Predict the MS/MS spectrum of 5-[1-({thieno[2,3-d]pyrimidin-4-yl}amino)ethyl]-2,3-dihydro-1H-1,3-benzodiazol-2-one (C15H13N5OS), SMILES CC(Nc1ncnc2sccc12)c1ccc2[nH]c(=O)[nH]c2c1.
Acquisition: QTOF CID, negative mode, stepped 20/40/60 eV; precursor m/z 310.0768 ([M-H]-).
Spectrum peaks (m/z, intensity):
[95.9916/29|121.9939/22|123.0015/75|150.0129/1000 = C6H4N3S-|158.0481/37|159.0562/718 = C9H7N2O-|310.0781/110 = C15H12N5OS-]
CCS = 181.6
